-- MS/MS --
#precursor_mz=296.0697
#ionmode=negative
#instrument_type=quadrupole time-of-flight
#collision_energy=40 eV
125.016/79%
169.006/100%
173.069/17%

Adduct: [M-H]-. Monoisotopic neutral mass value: 297.0768. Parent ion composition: C14H15ClNO4-. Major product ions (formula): 173.069 C7H11NO4-, 125.016 C7H6Cl-. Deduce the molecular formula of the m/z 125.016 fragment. C7H6Cl-. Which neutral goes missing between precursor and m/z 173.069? C7H4Cl. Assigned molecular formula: C14H16ClNO4. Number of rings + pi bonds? 7. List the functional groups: carboxylic acid; amide; benzene ring; morpholine; aryl chloride. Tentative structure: Cc1c(Cl)cccc1C(=O)N1CCOC(CC(=O)O)C1.
